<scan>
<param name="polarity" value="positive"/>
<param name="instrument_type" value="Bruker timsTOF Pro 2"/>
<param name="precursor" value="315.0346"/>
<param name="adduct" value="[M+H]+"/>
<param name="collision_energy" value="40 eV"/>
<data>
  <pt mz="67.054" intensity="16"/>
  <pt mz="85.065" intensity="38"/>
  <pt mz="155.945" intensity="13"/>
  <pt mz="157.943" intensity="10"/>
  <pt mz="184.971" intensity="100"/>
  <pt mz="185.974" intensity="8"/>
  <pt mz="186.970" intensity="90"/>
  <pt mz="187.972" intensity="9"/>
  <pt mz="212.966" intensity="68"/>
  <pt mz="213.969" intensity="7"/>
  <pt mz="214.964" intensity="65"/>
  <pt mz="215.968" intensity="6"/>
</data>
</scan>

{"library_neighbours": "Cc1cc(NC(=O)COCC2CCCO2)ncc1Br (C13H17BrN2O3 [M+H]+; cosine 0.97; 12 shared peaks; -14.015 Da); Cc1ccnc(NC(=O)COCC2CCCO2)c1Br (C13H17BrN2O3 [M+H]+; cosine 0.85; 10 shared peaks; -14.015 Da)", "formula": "C12H15BrN2O3", "smiles": "O=C(COCC1CCCO1)Nc1ccc(Br)cn1"}
